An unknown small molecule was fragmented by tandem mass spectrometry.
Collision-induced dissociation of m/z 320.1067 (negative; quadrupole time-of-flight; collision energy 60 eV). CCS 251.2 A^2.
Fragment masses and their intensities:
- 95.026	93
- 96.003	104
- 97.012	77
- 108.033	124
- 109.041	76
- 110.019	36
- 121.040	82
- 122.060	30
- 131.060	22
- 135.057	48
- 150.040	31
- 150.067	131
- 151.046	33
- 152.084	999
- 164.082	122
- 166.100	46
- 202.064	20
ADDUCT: [M-H]-
FORMULA: C15H19N3O3S
SMILES: Cc1noc(C2CCCN(Cc3cc(C(=O)O)sc3C)C2)n1
